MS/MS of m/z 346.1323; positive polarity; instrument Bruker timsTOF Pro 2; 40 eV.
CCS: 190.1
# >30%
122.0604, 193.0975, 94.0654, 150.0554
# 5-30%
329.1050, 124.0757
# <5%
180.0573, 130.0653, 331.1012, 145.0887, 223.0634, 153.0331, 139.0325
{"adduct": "[M+H]+", "neutral_mass": "345.1244", "precursor_ion": "C18H21ClN3O2+", "fragments": "329.1050 C18H18ClN2O2+, 193.0975 C10H13N2O2+, 150.0554 C8H8NO2+, 122.0604 C7H8NO+, 94.0654 C6H8N+", "neutral_losses": "H3N (ammonia) to 329.1050", "formula": "C18H20ClN3O2", "rdbe": "10", "groups": "amide, secondary amine, benzene ring, piperazine, aryl chloride", "smiles": "Cc1nc(C2CC2)oc1C(=O)N1CCNCC1c1cccc(Cl)c1", "name": "2-(3-chlorophenyl)-1-(2-cyclopropyl-4-methyl-1,3-oxazole-5-carbonyl)piperazine"}
